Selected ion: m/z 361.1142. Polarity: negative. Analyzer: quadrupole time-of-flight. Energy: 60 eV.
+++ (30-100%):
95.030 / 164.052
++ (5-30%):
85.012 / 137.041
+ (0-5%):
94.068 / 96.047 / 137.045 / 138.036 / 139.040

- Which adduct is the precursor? [M-H]-
- What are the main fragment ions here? 164.052 C9H7FNO-, 137.041 C8H6FO-, 95.030 C6H4F-
- Molecular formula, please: C17H19FN4O2S
- Substructures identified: amide, benzene ring, piperidine, aryl fluoride
- Assigned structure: CCc1nnsc1C(=O)N1CCC(NC(=O)c2ccc(F)cc2)CC1
